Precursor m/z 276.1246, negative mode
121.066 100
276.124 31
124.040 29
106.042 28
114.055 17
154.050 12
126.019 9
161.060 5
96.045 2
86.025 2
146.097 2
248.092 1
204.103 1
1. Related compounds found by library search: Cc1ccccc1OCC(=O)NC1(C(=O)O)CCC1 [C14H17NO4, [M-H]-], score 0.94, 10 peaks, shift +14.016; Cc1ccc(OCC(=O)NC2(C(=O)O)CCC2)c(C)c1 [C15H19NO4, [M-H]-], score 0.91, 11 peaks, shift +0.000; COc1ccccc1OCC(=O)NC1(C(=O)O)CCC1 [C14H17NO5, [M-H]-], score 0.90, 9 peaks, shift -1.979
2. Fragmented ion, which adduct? [M-H]-
3. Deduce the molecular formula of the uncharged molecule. C15H19NO4
4. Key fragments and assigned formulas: 124.040 C6H6NO2-, 121.066 C8H9O-, 106.042 C7H6O-
5. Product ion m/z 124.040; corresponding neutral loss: C9H12O2
6. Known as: 1-[2-(2-ethylphenoxy)acetamido]cyclobutane-1-carboxylic acid
7. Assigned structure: CCc1ccccc1OCC(=O)NC1(C(=O)O)CCC1
8. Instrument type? Bruker timsTOF Pro 2
9. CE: stepped 20/40/60 eV
10. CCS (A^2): 170.3
